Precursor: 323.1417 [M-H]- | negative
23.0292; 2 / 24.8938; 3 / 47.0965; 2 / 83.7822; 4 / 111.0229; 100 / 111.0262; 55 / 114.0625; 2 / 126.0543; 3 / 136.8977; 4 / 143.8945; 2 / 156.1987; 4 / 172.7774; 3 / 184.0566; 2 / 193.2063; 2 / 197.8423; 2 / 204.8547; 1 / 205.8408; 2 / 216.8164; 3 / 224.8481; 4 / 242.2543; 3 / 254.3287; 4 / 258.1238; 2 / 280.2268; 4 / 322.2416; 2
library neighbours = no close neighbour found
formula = C16H21FN2O4
smiles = CC(=O)N1CCCC(O)(C(=O)NCCOc2cccc(F)c2)C1
instrument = Bruker timsTOF Pro 2
collision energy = 60 eV
ccs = 188.3
